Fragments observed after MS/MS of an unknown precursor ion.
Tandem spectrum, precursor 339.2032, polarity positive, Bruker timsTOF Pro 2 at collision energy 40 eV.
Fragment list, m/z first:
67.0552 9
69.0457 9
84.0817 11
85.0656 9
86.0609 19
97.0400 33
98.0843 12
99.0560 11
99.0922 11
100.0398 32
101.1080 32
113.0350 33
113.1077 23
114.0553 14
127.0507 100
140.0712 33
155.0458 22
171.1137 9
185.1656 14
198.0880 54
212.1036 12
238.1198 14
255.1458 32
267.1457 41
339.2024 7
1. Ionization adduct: [M+H]+
2. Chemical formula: C16H26N4O4
3. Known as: 2-[(3-methyl-1,2,4-oxadiazol-5-yl)methoxy]-1-[(2S)-2-methyl-4-(oxan-4-yl)piperazin-1-yl]ethan-1-one
4. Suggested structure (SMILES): Cc1noc(COCC(=O)N2CCN(C3CCOCC3)CC2C)n1
